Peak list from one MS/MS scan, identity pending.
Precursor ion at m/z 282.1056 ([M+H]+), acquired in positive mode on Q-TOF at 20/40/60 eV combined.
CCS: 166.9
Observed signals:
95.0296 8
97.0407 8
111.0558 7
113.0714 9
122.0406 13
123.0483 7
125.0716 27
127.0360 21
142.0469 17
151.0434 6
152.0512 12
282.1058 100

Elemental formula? C13H13F2N3O2
Inferred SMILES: CCn1cc(OCC(=O)Nc2ccc(F)cc2F)cn1
